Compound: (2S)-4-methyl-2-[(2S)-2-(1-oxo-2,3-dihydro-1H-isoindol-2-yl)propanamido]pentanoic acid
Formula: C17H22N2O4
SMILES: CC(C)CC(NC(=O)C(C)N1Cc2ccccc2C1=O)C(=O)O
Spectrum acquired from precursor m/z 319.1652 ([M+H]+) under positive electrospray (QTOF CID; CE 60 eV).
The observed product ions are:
- >30%: 91.0551 [C7H7+], 119.0500 [C8H7O+], 132.0452 [C8H6NO+], 160.0766 [C10H10NO+]
- 5-30%: 89.0391 [C7H5+], 104.0504 [C7H6N+], 134.0607 [C8H8NO+]
- <5%: 77.0393 [C6H5+], 105.0703, 115.0545 [C9H7+], 116.0496 [C8H6N+], 118.0419 [C8H6O+], 133.0662, 145.0538 [C9H7NO+]
CCS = 263.3
